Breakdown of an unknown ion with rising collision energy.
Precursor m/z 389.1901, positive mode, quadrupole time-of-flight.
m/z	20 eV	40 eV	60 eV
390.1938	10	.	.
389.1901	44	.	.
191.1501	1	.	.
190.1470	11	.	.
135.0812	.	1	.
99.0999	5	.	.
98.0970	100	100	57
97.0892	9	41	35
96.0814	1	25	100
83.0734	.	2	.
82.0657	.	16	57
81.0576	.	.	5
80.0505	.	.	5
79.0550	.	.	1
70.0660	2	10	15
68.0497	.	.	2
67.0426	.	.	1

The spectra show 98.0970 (C6H12N+) as the strongest signal at low energy, with 96.0814 (C6H10N+) taking its place at high energy.
adduct	[M+H]+
formula	C21H28N2O3S
smiles	COc1c(C)cc(C)cc1S(=O)(=O)N(c1ccccc1)C1CCN(C)CC1
name	2-methoxy-3,5-dimethyl-N-(1-methylpiperidin-4-yl)-N-phenylbenzene-1-sulfonamide
